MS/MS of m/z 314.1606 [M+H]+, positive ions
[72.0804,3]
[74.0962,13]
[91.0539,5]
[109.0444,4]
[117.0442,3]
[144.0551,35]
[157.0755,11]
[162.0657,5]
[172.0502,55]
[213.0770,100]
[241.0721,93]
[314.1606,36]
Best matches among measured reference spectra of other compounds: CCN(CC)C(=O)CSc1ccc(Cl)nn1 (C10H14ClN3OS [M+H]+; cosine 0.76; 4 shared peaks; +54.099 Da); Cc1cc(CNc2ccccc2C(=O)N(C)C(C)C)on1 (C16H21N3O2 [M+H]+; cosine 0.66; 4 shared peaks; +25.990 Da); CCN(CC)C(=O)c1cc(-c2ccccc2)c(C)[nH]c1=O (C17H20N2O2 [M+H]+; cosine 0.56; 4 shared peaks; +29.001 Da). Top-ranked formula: C16H19N5O2. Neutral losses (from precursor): C4H11N (diethylamine) to 241.0721. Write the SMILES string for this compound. CCN(CC)C(=O)Cn1c(=O)c2nnc(C)n2c2ccccc21. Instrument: Orbitrap ID-X. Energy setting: stepped or merged NCE 20/30/60.
